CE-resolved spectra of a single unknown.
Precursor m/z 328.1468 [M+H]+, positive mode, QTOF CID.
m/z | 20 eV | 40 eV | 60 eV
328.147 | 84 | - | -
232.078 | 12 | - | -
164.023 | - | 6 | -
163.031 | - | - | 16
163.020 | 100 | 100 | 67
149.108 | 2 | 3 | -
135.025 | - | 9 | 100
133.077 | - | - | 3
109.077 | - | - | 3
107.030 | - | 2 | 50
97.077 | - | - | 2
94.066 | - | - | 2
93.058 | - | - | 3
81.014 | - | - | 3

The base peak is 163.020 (C9H4FO2+) when the collision energy is low and 135.025 (C8H4FO+) when it is high.
Question: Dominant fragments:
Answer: 232.078 C13H11FNO2+; 163.020 C9H4FO2+; 135.025 C8H4FO+; 107.030 C7H4F+
Question: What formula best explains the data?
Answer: C18H18FN3O2
Question: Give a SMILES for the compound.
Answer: Cc1nn(C)cc1C1CCCN1C(=O)c1ccc(F)c2occc12
